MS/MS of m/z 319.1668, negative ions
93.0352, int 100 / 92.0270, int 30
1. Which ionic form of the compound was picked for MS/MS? [M-H]-
2. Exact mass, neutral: 320.1736
3. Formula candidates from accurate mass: C17H24N2O4 (+1.5 ppm), C14H25FN2O5 (-2.1 ppm), C14H28N2O4S (-9.1 ppm), C12H22F2N6O2 (-9.9 ppm), C13H20N8O2 (+9.9 ppm); 27 CHNOPSFCl formulas within 10 ppm
4. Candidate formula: C17H24N2O4
5. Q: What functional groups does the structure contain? carboxylic acid; amide; tertiary amine; benzene ring; pyrrolidine
6. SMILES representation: c1cc(C(=O)O)ccc1OCCNC(=O)C1CCCN1CCC
7. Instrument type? Bruker timsTOF Pro 2
8. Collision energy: 60 eV
9. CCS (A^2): 176.4
